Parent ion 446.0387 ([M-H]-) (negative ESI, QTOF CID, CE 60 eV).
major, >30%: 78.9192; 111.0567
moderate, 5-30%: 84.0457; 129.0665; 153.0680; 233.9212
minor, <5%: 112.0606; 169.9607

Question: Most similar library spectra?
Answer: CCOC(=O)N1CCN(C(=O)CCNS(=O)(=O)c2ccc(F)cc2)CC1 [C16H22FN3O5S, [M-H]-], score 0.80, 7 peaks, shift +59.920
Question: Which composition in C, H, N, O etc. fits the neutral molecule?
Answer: C16H22BrN3O5S
Question: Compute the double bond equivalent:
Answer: 7
Question: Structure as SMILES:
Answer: CCOC(=O)N1CCN(C(=O)CCNS(=O)(=O)c2ccc(Br)cc2)CC1
